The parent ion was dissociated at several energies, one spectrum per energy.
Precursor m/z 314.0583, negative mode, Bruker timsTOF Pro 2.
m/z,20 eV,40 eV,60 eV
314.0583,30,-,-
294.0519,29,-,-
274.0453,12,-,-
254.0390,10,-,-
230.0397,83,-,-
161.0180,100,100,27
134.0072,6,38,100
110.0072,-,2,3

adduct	[M-H]-
fragments	294.0519 C13H10F2N3OS-; 274.0453 C13H9FN3OS-; 254.0390 C13H8N3OS-; 230.0397 C11H8N3OS-; 161.0180 C8H5N2S-
formula	C13H12F3N3OS
smiles	CC(NC(=O)CC(F)(F)F)c1nc(-c2ccncc2)cs1
